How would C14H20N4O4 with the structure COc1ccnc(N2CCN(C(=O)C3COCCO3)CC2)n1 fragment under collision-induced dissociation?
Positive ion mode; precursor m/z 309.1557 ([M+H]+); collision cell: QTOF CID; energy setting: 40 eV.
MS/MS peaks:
TALL: 152.0825 [C7H10N3O+]; 87.0445 [C4H7O2+]
MEDIUM: 195.1247 [C9H15N4O+]; 178.0979 [C9H12N3O+]; 158.0820 [C7H12NO3+]; 109.0405 [C5H5N2O+]; 126.0667 [C5H8N3O+]
SHORT: 179.0955 [C8H11N4O+]; 95.0606 [C5H7N2+]; 309.1563 [C14H21N4O4+]; 221.1047 [C10H13N4O2+]; 124.0872 [C6H10N3+]; 193.1091 [C9H13N4O+]; 137.0616 [C8H9O2+]
Collision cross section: 168.1
